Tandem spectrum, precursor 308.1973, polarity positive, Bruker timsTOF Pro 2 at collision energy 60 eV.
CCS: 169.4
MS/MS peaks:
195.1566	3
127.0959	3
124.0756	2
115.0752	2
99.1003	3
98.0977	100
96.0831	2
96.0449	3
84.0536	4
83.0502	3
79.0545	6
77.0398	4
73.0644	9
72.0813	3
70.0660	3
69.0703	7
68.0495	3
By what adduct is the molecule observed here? [M+H]+
Suggest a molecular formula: C16H25N3O3
Can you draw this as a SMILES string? C1(n2ccnc2)CN(C(=O)CC(C)(C)CC(=O)O)CCC1C
